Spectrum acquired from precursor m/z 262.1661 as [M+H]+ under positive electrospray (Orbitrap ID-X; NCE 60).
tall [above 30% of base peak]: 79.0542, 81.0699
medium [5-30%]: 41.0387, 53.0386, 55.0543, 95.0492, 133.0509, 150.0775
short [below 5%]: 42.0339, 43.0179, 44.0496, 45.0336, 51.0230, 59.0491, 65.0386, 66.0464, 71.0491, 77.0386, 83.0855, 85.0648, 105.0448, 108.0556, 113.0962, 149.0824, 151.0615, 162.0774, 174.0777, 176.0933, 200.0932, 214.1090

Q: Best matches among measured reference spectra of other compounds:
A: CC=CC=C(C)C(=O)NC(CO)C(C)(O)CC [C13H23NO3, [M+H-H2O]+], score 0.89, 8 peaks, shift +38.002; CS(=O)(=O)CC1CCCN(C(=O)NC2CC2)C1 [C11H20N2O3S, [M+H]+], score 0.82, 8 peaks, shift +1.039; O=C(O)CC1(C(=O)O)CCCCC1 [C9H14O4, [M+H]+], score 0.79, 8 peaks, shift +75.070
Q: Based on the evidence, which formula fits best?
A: C13H19N5O
Q: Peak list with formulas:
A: 81.0699 C6H9+; 79.0542 C6H7+; 53.0386 C4H5+
Q: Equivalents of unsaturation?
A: 7
Q: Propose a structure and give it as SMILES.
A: COC1CC(Nc2ncnc3c2cnn3C)C1(C)C
